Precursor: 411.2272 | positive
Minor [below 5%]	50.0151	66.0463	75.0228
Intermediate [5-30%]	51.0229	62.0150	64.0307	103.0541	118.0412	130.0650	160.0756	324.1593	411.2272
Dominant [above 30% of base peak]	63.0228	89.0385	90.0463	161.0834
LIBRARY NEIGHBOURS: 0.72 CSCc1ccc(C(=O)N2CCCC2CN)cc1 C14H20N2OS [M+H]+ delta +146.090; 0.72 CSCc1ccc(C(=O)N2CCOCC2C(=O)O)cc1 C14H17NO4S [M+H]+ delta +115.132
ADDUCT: [M+H]+
NEUTRAL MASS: 410.2206
FORMULA: C24H30N2O4
FRAGMENTS: 161.0834 C10H11NO+; 160.0756 C10H10NO+; 118.0412 C8H6O+; 90.0463 C7H6+; 89.0385 C7H5+; 64.0307 C5H4+; 63.0228 C5H3+; 51.0229 C4H3+
RDBE: 11
SMILES: C1(C)(C)Cc2cccc(OCc3ccc(C(=O)NCCN4CCOCC4)cc3)c2O1
INSTRUMENT: Orbitrap ID-X, MSn scans merged into one pseudo-MS2
COLLISION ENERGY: merged NCE 20/30/40/45/60
